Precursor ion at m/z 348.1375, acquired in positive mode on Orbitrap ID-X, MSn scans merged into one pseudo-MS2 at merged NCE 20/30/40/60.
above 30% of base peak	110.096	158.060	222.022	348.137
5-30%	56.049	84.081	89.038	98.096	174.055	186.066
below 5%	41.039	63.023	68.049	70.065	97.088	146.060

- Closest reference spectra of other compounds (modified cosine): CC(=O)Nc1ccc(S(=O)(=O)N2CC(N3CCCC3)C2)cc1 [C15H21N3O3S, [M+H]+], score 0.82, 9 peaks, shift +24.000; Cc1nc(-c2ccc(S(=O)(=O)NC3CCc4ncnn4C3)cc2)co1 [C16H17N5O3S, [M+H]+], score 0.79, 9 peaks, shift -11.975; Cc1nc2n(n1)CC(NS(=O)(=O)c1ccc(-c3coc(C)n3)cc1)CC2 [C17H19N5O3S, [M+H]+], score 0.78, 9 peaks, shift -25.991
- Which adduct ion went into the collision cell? [M+H]+
- Formulas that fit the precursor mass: C17H21N3O3S (-0.4 ppm), C9H23ClFN7O2S (-1.2 ppm), C19H22ClNO3 (+4.0 ppm); 35 CHNOPSFCl formulas within 5 ppm
- Candidate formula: C17H21N3O3S
- Any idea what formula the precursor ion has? C17H22N3O3S+
- Marker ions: 70.065 = pyrrolinium (proline/pyrrolidine immonium)
- Please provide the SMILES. Cc1nc(-c2ccc(S(=O)(=O)N3CC(N4CCCC4)C3)cc2)co1
